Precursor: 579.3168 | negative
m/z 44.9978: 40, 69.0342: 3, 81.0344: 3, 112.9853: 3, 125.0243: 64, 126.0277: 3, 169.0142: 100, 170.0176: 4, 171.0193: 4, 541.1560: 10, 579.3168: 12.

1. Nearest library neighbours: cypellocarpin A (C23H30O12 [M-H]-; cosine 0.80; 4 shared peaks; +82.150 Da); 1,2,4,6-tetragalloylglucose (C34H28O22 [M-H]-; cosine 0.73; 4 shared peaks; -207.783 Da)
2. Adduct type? [M+HCOO]-
3. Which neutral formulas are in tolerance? C30H46O8 (-1.3 ppm), C21H48FN4O8P (-1.5 ppm), C24H47F4N2O4P (-4.4 ppm), C23H46ClF3N4O4 (+4.9 ppm); 87 CHNOPSFCl formulas within 5 ppm
4. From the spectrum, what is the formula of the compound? C30H46O8
5. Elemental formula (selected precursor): C31H47O10-
6. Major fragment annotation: 125.0243 C6H5O3-, 81.0344 C5H5O-, 44.9978 CHO2-
7. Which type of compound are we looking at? Steroids and steroid derivatives / Steroid lactones
8. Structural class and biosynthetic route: Terpenoids; Steroids; Cardenolides
9. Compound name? Neriifolin
10. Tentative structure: COC1C(O)C(C)OC(OC2CCC3(C)C(CCC4C3CCC3(C)C(C5=CC(=O)OC5)CCC43O)C2)C1O
11. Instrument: Orbitrap ID-X
12. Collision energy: stepped or merged NCE 15/20/60
